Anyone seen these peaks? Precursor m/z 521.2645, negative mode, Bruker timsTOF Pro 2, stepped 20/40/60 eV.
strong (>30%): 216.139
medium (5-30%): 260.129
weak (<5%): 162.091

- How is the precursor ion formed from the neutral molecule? [2M-H]-
- What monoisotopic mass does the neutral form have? 261.1365
- Ion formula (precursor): C30H37N2O6-
- What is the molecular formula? C15H19NO3
- Functional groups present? carboxylic acid, amide, benzene ring
- Propose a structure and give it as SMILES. CCN(CC1CC1)C(=O)c1cccc(CC(=O)O)c1
